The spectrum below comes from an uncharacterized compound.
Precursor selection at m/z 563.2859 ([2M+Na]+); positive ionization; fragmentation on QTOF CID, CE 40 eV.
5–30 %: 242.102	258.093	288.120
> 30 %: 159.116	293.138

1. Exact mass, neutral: 270.1481
2. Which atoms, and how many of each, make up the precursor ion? C30H36N8NaO2+
3. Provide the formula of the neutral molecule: C15H18N4O
4. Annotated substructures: amide, benzene ring
5. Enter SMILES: C1(NC(=O)c2c[nH]nn2)CCC(C)(C)c2ccccc21
